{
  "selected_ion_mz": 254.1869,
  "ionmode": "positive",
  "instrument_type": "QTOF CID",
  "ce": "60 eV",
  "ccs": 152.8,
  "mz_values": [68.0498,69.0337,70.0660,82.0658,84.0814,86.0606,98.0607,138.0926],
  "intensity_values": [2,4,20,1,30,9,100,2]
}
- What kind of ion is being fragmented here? [M+H]+
- Which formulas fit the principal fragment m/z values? 98.0607 C5H8NO+; 84.0814 C5H10N+; 70.0660 C4H8N+
- Determine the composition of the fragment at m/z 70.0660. C4H8N+
- Any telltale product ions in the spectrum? 84.0814 = tetrahydropyridinium (piperidine type), 70.0660 = pyrrolinium (proline/pyrrolidine immonium)
- Deduce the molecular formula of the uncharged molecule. C13H23N3O2
- Degrees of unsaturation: 4
- Report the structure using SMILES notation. CNC1CCCN(C(=O)CCN2CCCC2=O)C1
